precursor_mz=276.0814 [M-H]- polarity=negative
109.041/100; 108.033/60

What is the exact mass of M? 277.0885. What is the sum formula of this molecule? C13H15N3O2S. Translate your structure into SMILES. c1(CC(=O)Nc2cnccc2O)csc(C(C)C)n1. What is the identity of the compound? N-(4-hydroxypyridin-3-yl)-2-[2-(propan-2-yl)-1,3-thiazol-4-yl]acetamide. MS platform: Bruker timsTOF Pro 2. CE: 60 eV. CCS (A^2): 169.7.
